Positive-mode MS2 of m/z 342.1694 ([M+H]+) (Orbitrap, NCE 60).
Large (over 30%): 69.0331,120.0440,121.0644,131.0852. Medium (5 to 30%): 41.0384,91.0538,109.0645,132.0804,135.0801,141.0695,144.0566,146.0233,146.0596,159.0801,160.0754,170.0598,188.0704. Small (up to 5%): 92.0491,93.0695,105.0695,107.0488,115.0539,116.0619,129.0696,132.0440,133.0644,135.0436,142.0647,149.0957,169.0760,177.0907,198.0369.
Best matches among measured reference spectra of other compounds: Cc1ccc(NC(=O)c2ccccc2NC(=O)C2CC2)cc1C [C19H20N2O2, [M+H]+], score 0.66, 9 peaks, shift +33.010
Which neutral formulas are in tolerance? C18H25F2NOS (-1.1 ppm), C20H23NO4 (-1.7 ppm), C11H25FN5O4P (-2.0 ppm); 21 CHNOPSFCl formulas within 5 ppm
Give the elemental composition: C20H23NO4
Annotated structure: CCOC(=O)c1ccccc1NC(=O)CCCOc1ccccc1C
